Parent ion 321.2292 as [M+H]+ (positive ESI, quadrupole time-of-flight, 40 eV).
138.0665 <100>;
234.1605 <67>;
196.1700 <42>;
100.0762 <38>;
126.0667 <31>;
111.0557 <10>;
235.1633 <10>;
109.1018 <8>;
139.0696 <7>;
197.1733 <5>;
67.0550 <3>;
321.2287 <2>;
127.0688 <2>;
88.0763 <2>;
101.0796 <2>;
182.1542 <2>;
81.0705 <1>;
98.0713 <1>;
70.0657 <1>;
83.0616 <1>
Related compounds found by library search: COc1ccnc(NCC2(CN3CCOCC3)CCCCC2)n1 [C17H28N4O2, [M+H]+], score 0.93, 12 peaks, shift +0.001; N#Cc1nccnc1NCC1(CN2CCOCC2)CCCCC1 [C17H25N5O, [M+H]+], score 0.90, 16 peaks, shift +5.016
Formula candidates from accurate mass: C14H29FN4O3 (-1.4 ppm), C17H28N4O2 (+2.2 ppm), C10H25FN10O (+7.0 ppm), C15H27F3N4 (+9.8 ppm); 12 CHNOPSFCl formulas within 10 ppm
Elemental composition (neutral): C17H28N4O2
What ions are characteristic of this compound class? 100.0762 = methylene-morpholinium
Suggested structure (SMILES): Cn1ccnc(NCC2(CN3CCOCC3)CCCCC2)c1=O
